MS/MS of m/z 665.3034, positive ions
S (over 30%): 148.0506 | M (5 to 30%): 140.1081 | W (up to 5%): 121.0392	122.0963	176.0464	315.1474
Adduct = [2M+H]+
Formula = C16H20N4O4
Fragments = 176.0464 C8H6N3O2+, 148.0506 C7H6N3O+, 140.1081 C8H14NO+
Smiles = O=C(O)CCC1CCCCN1C(=O)Cn1nc2ccccn2c1=O
Instrument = Bruker timsTOF Pro 2
Collision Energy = 60 eV
Ccs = 237.0
